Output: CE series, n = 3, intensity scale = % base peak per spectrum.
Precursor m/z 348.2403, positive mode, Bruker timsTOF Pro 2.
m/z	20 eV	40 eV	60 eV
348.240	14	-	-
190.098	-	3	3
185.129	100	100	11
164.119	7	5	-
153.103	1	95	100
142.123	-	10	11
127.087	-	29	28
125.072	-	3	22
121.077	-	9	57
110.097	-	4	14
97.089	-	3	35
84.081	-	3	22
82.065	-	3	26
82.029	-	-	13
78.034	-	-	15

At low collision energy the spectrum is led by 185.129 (C9H17N2O2+); at high energy, 153.103 (C8H13N2O+) takes over.
Which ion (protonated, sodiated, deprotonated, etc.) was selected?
[M+H]+
Peak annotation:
185.129 C9H17N2O2+, 153.103 C8H13N2O+, 142.123 C8H16NO+, 127.087 C6H11N2O+, 125.072 C6H9N2O+, 121.077 C7H9N2+, 110.097 C7H12N+, 97.089 C6H11N+
Which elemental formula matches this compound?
C18H29N5O2
Known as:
N-{[1-(2-methoxyethyl)pyrrolidin-2-yl]methyl}-4-(pyridin-2-yl)piperazine-1-carboxamide
Connectivity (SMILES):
n1ccccc1N1CCN(C(=O)NCC2CCCN2CCOC)CC1
